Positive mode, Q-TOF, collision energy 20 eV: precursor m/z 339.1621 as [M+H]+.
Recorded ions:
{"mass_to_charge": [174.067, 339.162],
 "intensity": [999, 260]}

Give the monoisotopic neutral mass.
338.1543
Report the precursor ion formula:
C19H20FN4O+
Write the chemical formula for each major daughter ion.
174.067 C9H8N3O+
Ion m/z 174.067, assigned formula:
C9H8N3O+
Assign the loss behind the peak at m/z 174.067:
C10H12FN
What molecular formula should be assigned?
C19H19FN4O
Note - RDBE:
12
Which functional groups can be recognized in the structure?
amide; benzene ring; pyrrolidine; pyrazole; pyrimidine; aryl fluoride
Can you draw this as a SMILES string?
Cc1cc(C)n2ncc(C(=O)N3CCCC3c3ccc(F)cc3)c2n1
